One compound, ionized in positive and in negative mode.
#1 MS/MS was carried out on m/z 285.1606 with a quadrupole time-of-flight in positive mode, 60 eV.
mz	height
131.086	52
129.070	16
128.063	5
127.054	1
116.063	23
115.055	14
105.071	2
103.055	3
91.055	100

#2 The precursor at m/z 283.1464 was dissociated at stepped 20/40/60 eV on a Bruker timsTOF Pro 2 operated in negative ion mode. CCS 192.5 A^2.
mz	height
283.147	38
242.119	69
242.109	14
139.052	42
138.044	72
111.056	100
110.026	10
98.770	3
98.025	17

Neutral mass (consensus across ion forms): 284.1533 from 285.1606 as [M+H]+, 284.1537 from 283.1464 as [M-H]-
Which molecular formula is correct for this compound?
C17H20N2O2
What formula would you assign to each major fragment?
from the [M-H]- precursor, 242.119 C15H16NO2-, 242.109 C14H14N2O2-, 139.052 C6H7N2O2-, 138.044 C6H6N2O2-, 111.056 C5H7N2O-
Top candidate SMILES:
Cc1noc(C)c1NC(=O)CC1CCCc2ccccc21
